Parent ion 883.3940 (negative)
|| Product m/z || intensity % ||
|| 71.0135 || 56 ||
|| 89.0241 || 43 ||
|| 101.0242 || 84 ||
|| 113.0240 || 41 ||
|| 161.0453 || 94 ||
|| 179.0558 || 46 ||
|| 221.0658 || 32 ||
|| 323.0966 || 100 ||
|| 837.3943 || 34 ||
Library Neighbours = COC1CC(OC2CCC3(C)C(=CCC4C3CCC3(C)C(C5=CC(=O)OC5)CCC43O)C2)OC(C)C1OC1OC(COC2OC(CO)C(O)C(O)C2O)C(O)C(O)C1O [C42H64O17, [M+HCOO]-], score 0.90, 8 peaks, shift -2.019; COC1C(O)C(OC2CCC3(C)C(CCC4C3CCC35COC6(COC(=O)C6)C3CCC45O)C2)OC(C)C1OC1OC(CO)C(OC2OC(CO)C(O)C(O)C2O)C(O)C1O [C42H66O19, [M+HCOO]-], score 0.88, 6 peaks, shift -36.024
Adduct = [M+HCOO]-
Neutral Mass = 838.3987
Formula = C42H62O17
Class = Organic oxygen compounds > Organooxygen compounds > Carbohydrates and carbohydrate conjugates
Np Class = Terpenoids; Steroids
Smiles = COC1CC(OC2CCC3(C)C(CCC45OC46CC=C(C4=CC(=O)OC4)C6(C)CCC35)C2)OC(C)C1OC1OC(COC2OC(CO)C(O)C(O)C2O)C(O)C(O)C1O
Name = Dehydroadynerigenin beta-neritrioside
Reported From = Nerium oleander
Instrument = Orbitrap ID-X
Collision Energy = NCE 20%
